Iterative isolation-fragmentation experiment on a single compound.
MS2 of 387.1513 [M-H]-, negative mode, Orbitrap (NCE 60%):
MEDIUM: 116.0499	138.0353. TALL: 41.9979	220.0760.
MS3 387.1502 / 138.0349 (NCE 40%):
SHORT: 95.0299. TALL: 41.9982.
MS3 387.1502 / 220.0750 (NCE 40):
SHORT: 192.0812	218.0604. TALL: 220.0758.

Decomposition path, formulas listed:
C24H20FN2O2-, minus C14H16FNO2 gives C10H4N-
C24H20FN2O2-, minus C9H10FNO gives C15H10NO-
formula: C24H21FN2O2
smiles: COc1ccc(C(CNC(=O)c2ccc(F)cc2)c2c[nH]c3ccccc23)cc1
